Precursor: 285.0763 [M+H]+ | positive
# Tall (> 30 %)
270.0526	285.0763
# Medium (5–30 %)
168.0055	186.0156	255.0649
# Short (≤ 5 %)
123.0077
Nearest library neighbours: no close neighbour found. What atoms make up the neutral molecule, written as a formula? C16H12O5. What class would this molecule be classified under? Phenylpropanoids and polyketides > Flavonoids > O-methylated flavonoids. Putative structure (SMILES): c1c(-c2ccccc2)oc2cc(OC)c(O)c(O)c2c1=O. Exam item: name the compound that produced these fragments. Negletein. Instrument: Orbitrap ID-X. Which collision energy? 45% (normalized).
